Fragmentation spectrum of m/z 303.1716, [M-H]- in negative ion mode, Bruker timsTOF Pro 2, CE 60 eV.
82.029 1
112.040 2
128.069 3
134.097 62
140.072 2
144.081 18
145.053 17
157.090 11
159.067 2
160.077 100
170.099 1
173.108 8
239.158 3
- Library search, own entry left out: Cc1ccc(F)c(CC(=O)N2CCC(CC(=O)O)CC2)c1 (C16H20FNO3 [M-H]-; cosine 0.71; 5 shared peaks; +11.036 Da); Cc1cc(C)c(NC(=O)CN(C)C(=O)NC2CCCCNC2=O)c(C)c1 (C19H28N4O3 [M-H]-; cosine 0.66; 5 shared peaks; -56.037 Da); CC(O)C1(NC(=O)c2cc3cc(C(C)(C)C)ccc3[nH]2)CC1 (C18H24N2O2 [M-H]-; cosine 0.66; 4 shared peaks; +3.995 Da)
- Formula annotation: C17H24N2O3
- What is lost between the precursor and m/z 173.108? C6H10O3
- Exam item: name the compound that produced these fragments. 2-methyl-1-{[(2,4,6-trimethylphenyl)carbamoyl]methyl}pyrrolidine-2-carboxylic acid
- Proposed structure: Cc1cc(C)c(NC(=O)CN2CCCC2(C)C(=O)O)c(C)c1
